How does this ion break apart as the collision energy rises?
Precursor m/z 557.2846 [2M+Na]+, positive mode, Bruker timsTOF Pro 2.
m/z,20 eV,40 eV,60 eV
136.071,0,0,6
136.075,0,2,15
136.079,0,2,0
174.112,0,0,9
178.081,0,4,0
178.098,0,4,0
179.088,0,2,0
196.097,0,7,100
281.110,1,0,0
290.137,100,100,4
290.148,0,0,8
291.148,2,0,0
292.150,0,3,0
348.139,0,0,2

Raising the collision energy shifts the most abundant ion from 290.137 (C14H21NNaO4+) to 196.097 (C10H14NO3+).
- What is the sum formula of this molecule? C14H21NO4
- Identify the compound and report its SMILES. O=C(O)CCN(CC1CCCO1)C(=O)C1CC=CC1
